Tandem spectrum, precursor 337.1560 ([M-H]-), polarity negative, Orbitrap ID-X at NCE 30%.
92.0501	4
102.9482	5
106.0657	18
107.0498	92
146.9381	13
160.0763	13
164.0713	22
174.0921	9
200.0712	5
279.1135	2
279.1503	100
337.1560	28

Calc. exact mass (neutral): 338.1630. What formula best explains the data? C20H22N2O3. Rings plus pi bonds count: 11. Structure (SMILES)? Cc1ccccc1OCC(=O)NCC1CC(=O)N(c2ccccc2)C1.
